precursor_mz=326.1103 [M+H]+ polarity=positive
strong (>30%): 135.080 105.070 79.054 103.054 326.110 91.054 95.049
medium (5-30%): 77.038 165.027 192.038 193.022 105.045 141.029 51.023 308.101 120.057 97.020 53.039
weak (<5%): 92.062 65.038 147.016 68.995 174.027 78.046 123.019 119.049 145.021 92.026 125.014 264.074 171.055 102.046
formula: C15H14F3N3O2
precursor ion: C15H15F3N3O2+
groups: amide; methoxy; benzene ring; pyrimidine; trifluoromethyl
smiles: COc1cccc(CCNC(=O)c2nccc(C(F)(F)F)n2)c1
instrument: Orbitrap ID-X, MSn scans merged into one pseudo-MS2
collision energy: merged NCE 20/30/40/60
